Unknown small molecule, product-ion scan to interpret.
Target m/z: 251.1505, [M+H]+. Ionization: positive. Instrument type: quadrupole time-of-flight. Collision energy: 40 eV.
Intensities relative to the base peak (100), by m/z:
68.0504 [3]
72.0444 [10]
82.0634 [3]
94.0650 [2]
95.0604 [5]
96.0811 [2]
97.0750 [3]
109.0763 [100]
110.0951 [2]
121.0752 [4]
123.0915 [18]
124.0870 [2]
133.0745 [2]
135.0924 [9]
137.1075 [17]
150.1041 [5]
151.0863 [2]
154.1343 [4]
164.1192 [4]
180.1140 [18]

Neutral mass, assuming [M+H]+: 251.1505 - 1.0073 = 250.1432 Da.
7 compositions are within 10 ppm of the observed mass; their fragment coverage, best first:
C12H18N4O2 +1.0 ppm, 97%
C10H23N2O3P -5.6 ppm, 25%
C9H19FN4O3 -3.6 ppm, 24%
C7H19ClN8 +4.4 ppm, 24%
C11H23ClN2O2 -6.3 ppm, 19%
Final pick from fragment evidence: C12H18N4O2, at +1.0 ppm, RDBE 6.
Interpreting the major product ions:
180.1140 C9H14N3O+, loss of C3H5NO
137.1075 C8H13N2+, loss of C4H6N2O2
135.0924 C8H11N2+, loss of C4H8N2O2
123.0915 C7H11N2+, loss of C5H8N2O2
109.0763 C6H9N2+, loss of C6H10N2O2
95.0604 C5H7N2+, loss of C7H12N2O2
72.0444 C3H6NO+, loss of C9H13N3O
Here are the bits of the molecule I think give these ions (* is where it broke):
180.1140 *C(=O)N1CCCc2c(cnn2C)C1
137.1075 *CCCc1c(C*)cnn1C
135.0924 *CCCc1c(C*)cnn1C
72.0444 *C1(O)CNC1
We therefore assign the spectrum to Cn1ncc2c1CCCN(C(=O)C1(O)CNC1)C2, a compound of formula C12H18N4O2.
